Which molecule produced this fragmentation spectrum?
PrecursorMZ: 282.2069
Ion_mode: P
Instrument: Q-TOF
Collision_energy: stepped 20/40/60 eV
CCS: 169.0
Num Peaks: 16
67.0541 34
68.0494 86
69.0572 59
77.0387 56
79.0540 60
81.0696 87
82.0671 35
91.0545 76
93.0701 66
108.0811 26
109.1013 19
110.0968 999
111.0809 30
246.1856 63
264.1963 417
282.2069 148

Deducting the [M+H]+ adduct from the precursor gives 282.2069 - 1.0073 = 281.1996 Da.
Mass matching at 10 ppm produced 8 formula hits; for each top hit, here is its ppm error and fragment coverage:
C9H27N7OS -0.6 ppm, 23%
C16H27NO3 +1.9 ppm, 95%
C10H28N5O2P +5.6 ppm, 25%
C14H24FN5 -6.9 ppm, 77%
C16H27NO3 explains m/z 264.1963 as C16H26NO2+, a fragment for which C14H24FN5 has no subformula.
Taking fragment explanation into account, C16H27NO3 ranks highest (+1.9 ppm; RDBE 4).
Fragment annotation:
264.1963 C16H26NO2+, loss of water (H2O)
246.1856 C16H24NO+, loss of two waters (H4O2)
110.0968 C7H12N+, loss of C9H16O3
93.0701 C7H9+, loss of C9H19NO3
91.0545 C7H7+, loss of C9H21NO3
81.0696 C6H9+, loss of C10H19NO3
68.0494 C4H6N+, loss of C12H22O3
Interpreted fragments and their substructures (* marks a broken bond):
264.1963 *C1(C2CC2)CCN(C(=O)CCCC2CCOCC2)C1
110.0968 *N1CCC(*)(C2CC2)C1
It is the C16H27NO3 compound drawn as O=C(CCCC1CCOCC1)N1CCC(O)(C2CC2)C1.
